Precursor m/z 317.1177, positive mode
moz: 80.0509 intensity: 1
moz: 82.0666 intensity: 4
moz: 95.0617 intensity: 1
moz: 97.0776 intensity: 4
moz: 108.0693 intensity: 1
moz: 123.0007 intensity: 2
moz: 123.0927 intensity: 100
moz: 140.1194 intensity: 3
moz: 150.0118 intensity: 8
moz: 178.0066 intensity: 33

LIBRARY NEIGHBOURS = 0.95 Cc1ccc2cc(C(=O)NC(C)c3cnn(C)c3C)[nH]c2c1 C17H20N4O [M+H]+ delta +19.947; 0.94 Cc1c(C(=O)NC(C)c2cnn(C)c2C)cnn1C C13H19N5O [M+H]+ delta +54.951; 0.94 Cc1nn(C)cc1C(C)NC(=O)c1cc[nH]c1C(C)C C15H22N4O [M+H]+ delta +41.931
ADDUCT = [M+H]+
FORMULA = C16H17ClN4O
PRECURSOR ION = C16H18ClN4O+
SMILES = Cc1c(C(C)NC(=O)c2[nH]c3ccccc3c2Cl)cnn1C
INSTRUMENT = Bruker timsTOF Pro 2
COLLISION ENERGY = 40 eV
